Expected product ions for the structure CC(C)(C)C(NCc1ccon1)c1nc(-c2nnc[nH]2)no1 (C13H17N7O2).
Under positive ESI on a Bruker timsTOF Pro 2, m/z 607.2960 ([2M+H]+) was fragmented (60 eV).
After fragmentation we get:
major (above 30% of base peak): 86.0969 | moderate (5-30%): 219.0637, 191.0664, 137.0721
Ion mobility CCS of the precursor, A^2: 239.4
